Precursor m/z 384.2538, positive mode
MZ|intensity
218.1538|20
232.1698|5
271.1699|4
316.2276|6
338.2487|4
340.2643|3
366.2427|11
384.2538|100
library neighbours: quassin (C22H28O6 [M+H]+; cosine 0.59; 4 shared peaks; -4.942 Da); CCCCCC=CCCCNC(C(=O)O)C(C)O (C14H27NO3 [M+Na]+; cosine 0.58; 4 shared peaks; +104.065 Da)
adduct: [M+H-H2O]+
formula: C24H35NO4
fragments: 366.2427 C24H32NO2+; 338.2487 C23H32NO+; 316.2276 C20H30NO2+
class: Organoheterocyclic compounds > Isoindoles and derivatives > Isoindolines
smiles: CC1=CC2C=C(C)C(C)C3C(CC(C)C)NC(=O)C23OC(=O)C=CCC(O)CC1
instrument: Orbitrap ID-X
collision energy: 20% (normalized)
